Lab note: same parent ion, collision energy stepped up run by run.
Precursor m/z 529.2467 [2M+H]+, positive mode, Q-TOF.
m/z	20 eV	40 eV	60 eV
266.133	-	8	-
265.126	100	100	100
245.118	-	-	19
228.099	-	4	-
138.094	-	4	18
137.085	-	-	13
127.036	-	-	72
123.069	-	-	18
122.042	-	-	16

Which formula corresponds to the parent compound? C13H14F2N4. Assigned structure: Cn1c(NCc2ccc(F)c(F)c2)nnc1C1CC1.
